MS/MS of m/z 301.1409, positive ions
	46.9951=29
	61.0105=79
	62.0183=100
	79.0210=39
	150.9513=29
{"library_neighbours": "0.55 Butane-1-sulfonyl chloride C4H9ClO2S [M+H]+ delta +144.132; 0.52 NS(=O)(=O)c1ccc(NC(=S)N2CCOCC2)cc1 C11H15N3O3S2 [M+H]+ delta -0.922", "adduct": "[M+Na]+", "formula": "C16H22O4", "precursor_ion": "C16H22NaO4+", "instrument": "Orbitrap ID-X", "collision_energy": "NCE 60"}
